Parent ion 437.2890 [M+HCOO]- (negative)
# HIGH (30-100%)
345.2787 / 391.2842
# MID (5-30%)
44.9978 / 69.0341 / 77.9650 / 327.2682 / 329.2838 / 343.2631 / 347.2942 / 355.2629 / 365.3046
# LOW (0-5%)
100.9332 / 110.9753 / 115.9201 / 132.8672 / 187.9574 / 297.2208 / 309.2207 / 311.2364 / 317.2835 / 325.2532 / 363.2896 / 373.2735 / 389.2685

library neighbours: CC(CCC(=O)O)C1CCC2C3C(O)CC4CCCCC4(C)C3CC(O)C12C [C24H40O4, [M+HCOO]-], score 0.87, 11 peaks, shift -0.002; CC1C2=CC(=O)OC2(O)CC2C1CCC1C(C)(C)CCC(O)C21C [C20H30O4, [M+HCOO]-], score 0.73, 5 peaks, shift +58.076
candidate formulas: C25H41FS (-1.3 ppm), C20H44N2OS2 (+3.3 ppm), C22H42F2OS (-4.2 ppm), C15H37ClN10 (+4.3 ppm), C24H40O4 (-4.7 ppm); 11 CHNOPSFCl formulas within 5 ppm
formula: C24H40O4
fragments: 391.2842 C24H39O4-, 347.2942 C23H39O2-, 345.2787 C23H37O2-, 343.2631 C23H35O2-, 327.2682 C23H35O-
neutral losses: CH2O2 (formic acid from the adduct) to 391.2842
class: Bile acids, alcohols and derivatives
groups: carboxylic acid, alcohol, steroid-type tetracycle
name: Deoxycholic acid
smiles: CC(CCC(=O)O)C1CCC2C3CCC4CC(O)CCC4(C)C3CC(O)C12C
main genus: Homo
instrument: Orbitrap ID-X
collision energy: NCE 60
